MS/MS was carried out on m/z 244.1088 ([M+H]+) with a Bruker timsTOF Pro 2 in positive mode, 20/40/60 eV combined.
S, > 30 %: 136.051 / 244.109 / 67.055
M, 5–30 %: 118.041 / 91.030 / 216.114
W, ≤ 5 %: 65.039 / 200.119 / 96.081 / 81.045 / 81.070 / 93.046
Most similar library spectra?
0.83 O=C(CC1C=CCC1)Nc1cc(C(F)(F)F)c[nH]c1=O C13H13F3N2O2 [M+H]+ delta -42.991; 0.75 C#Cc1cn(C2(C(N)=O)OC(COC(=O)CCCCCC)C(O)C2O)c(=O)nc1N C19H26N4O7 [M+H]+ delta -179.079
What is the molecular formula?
C13H13N3O2
Functional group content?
pyridine
Which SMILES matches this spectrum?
c1ccc(-c2noc(CC3C=CCC3)n2)c(=O)[nH]1
